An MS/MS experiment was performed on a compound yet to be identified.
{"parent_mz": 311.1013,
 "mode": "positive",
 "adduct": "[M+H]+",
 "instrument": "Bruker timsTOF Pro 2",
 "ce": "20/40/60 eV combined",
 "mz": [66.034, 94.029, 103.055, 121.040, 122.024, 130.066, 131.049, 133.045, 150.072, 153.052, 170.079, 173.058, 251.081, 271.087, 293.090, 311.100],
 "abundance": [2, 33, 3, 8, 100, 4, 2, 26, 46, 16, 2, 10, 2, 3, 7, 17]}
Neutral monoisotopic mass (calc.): 310.0929. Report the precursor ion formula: C15H14F3N2O2+. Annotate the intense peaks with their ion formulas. 133.045 C9H6F+; 122.024 C6H4NO2+; 94.029 C5H4NO+. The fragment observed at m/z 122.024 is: C6H4NO2+. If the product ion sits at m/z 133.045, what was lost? C6H8F2N2O2. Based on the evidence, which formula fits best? C15H13F3N2O2. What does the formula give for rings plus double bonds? 9. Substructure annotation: amide, benzene ring, pyridine, trifluoromethyl. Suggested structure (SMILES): O=C(NCCc1ccccc1C(F)(F)F)c1cccnc1O.
